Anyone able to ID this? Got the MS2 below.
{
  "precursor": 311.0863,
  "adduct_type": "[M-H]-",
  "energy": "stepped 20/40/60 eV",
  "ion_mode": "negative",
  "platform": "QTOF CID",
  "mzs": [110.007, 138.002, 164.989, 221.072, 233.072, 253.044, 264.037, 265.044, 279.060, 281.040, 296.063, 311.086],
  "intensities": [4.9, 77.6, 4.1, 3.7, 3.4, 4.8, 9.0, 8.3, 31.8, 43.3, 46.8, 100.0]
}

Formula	C17H16N2O2S
Smiles	COc1cc(SC)ccc1NC(=O)c1cccc2cc[nH]c12
